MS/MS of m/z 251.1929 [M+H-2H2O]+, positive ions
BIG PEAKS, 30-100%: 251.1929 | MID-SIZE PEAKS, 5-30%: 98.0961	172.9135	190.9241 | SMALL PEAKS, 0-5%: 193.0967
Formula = C13H27BN2O4
Smiles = NC(CCCCB(O)O)(CCN1CCCCC1)C(=O)O
Name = Arginase inhibitor 1
Instrument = Orbitrap ID-X
Collision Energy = NCE 20%
